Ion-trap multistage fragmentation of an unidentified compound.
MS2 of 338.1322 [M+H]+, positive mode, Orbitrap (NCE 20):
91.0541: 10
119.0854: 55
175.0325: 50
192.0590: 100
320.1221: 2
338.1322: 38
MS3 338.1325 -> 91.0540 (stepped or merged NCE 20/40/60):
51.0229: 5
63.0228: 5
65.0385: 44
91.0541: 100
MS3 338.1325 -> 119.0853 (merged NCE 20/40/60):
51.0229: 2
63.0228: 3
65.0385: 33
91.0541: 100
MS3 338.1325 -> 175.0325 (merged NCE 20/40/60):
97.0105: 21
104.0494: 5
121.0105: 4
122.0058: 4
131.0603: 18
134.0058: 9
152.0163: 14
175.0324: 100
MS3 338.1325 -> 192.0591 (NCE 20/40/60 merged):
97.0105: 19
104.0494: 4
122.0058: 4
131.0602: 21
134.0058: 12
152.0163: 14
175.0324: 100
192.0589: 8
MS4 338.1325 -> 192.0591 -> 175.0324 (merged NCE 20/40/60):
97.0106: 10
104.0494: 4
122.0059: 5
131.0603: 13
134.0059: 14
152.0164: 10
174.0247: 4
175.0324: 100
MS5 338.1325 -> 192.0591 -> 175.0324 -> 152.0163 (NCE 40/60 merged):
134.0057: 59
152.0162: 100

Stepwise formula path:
C19H20N3OS+ -(C12H13N3OS)-> C7H7+
C19H20N3OS+ -(C10H9N3OS)-> C9H11+
C19H20N3OS+ -(C10H13NO)-> C9H7N2S+
C19H20N3OS+ -(C10H10O)-> C9H10N3S+ -(H3N)-> C9H7N2S+
Which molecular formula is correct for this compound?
C19H19N3OS
2D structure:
CCC(C(=O)NCc1nccnc1-c1cccs1)c1ccccc1
